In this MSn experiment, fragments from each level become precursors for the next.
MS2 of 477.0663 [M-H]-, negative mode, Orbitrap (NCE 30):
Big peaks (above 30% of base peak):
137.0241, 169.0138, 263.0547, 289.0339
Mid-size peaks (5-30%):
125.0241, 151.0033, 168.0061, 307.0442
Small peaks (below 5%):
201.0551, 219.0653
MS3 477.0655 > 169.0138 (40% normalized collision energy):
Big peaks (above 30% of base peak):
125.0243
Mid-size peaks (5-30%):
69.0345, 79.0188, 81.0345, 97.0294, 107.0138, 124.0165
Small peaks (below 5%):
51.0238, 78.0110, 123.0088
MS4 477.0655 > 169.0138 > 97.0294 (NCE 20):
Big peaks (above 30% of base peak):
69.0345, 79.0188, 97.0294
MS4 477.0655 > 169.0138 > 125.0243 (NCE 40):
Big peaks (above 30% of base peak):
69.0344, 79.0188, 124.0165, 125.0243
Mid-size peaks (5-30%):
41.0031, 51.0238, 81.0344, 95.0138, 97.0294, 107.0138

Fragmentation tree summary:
C21H17O13- -(C14H12O8)-> C7H5O5- -(C2O3)-> C5H5O2-
C21H17O13- -(C14H12O8)-> C7H5O5- -(CO2)-> C6H5O3-
formula: C21H18O13
class: Benzenoids > Benzene and substituted derivatives > Benzoic acids and derivatives
np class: Shikimates and Phenylpropanoids; Phenolic acids (C6-C1); Gallotannins
name: 3,5-Di-O-galloylshikimic acid
smiles: O=C(O)C1=CC(OC(=O)c2cc(O)c(O)c(O)c2)C(O)C(OC(=O)c2cc(O)c(O)c(O)c2)C1
reported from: Castanopsis sieboldii, Castanopsis cuspidata
